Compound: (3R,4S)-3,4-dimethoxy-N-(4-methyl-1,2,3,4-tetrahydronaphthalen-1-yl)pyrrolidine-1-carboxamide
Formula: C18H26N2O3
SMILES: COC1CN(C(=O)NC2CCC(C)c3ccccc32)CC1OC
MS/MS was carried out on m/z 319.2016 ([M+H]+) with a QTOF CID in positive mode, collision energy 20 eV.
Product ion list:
158.082 (100) C7H12NO3+ | 145.102 (95) C11H13+ | 175.108 (82) C7H15N2O3+ | 132.102 (54) C6H14NO2+ | 319.202 (31) C18H27N2O3+ | 100.040 (17) C4H6NO2+ | 126.055 (7) C6H8NO2+ | 100.076 (5) C5H10NO+
CCS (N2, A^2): 178.1
